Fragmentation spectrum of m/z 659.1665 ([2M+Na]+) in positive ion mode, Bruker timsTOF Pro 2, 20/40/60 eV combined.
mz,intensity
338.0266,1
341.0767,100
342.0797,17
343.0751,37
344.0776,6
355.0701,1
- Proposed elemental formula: C15H15ClN4O2
